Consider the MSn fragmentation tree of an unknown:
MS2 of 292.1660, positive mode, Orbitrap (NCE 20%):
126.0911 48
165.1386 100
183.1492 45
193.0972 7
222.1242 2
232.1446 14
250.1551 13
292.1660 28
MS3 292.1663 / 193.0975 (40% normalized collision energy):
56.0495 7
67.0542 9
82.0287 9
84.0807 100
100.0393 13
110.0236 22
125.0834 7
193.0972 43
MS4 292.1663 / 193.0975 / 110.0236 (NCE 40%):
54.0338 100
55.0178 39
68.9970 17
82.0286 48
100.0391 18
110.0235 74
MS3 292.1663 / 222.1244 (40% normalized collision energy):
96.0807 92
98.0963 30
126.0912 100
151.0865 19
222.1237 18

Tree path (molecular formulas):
C15H22N3O3+, minus C5H9NO gives C10H13N2O2+, minus C5H9N gives C5H4NO2+
C15H22N3O3+, minus C4H6O gives C11H16N3O2+
1. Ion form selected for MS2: [M+H]+
2. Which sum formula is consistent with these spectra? C15H21N3O3
3. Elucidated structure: C1(N(CC2CCCN2C(=O)Cc2ccon2)C(C)=O)CC1
